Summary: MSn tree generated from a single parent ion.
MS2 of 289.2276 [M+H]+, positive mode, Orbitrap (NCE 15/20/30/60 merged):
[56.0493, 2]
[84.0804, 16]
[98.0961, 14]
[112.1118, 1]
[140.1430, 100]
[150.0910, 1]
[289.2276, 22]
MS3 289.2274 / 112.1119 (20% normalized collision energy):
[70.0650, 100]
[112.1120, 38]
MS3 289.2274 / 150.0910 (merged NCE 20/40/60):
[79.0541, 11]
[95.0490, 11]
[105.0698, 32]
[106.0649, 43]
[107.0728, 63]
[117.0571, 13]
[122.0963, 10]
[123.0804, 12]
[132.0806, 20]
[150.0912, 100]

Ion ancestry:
C18H29N2O+, minus C11H15NO gives C7H14N+
C18H29N2O+, minus C9H17N gives C9H12NO+
Which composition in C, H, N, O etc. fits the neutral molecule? C18H28N2O
Assigned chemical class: Organic acids and derivatives > Carboxylic acids and derivatives > Amino acids, peptides, and analogues
Give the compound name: Levobupivacaine
2D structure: CCCCN1CCCCC1C(=O)Nc1c(C)cccc1C
